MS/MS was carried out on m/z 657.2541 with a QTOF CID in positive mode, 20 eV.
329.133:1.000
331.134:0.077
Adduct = [2M+H]+
Formula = C18H20N2O2S
